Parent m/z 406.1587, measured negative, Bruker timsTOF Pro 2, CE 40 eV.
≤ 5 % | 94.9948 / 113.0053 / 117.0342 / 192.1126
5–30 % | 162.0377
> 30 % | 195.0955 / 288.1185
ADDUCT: [M-H]-
FORMULA: C23H25N3O2S
SMILES: O=C(NC1CCCN(C(=O)Cc2ccccc2)C1)c1cccn1Cc1cccs1
